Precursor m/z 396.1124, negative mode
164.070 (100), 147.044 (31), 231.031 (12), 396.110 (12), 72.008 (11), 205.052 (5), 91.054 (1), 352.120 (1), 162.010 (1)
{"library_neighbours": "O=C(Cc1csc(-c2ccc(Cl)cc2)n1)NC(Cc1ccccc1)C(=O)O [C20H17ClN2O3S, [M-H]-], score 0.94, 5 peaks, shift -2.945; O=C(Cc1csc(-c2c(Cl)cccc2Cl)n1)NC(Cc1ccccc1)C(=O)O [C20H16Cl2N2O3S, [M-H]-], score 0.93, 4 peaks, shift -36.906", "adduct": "[M-H]-", "neutral_mass": "397.1193", "formula": "C21H20ClN3O3", "groups": "carboxylic acid, amide, benzene ring, pyrazole, aryl chloride", "smiles": "Cc1[nH]nc(-c2ccc(Cl)cc2)c1CC(=O)NC(Cc1ccccc1)C(=O)O", "instrument": "Orbitrap ID-X", "collision_energy": "merged NCE 20/30/60"}
